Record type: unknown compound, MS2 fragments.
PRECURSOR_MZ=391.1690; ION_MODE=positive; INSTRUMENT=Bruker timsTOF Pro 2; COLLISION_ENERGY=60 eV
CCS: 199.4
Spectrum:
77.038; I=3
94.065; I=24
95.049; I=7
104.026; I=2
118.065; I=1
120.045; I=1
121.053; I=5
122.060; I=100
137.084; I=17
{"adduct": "[M+H]+", "neutral_mass": "390.1613", "precursor_ion": "C20H27N2O4S+", "fragments": "137.084 C8H11NO+; 122.060 C7H8NO+; 94.065 C6H8N+", "diagnostic_ions": "77.038 = phenyl", "formula": "C20H26N2O4S", "rdbe": "9", "groups": "amide, methoxy, aniline nitrogen, sulfonamide, benzene ring", "smiles": "CCC(C)(C)NC(=O)c1ccc(S(=O)(=O)N(C)c2ccccc2OC)cc1", "name": "4-[(2-methoxyphenyl)(methyl)sulfamoyl]-N-(2-methylbutan-2-yl)benzamide"}
